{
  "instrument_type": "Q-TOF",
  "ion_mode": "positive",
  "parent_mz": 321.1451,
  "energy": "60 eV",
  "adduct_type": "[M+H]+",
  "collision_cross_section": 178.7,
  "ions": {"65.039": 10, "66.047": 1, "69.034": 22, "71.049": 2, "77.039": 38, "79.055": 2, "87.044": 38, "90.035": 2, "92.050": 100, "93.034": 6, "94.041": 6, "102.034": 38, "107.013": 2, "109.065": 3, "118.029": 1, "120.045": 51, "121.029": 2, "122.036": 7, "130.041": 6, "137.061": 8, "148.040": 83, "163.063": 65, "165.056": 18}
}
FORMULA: C16H20N2O5
SMILES: CCOC1(c2nnc(-c3ccc(OC)c(OC)c3)o2)CCOC1
